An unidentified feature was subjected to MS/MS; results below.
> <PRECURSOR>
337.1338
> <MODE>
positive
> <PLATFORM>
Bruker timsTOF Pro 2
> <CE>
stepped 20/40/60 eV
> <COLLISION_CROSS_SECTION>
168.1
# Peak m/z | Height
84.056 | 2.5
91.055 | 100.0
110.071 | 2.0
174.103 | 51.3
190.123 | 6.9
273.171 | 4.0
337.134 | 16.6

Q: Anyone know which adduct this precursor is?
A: [M+H]+
Q: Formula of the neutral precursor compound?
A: C15H20N4O3S
Q: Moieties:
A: methoxy; sulfonamide; benzene ring; pyrrolidine
Q: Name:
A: 3-[(2S,4R)-4-methoxy-1-phenylmethanesulfonylpyrrolidin-2-yl]-4-methyl-4H-1,2,4-triazole
Q: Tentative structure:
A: COC1CC(c2nncn2C)N(S(=O)(=O)Cc2ccccc2)C1
